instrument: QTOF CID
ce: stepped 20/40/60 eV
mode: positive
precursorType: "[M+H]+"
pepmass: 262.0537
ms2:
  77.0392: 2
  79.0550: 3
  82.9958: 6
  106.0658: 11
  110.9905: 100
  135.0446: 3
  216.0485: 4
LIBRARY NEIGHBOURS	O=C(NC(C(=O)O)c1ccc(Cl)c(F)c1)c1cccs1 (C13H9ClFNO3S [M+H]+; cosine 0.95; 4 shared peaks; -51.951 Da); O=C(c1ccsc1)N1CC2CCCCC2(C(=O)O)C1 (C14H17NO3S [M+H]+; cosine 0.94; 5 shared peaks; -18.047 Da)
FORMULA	C13H11NO3S
PRECURSOR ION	C13H12NO3S+
FRAGMENTS	110.9905 C5H3OS+, 106.0658 C7H8N+, 82.9958 C4H3S+
SMILES	O=C(NC(C(=O)O)c1ccccc1)c1cccs1
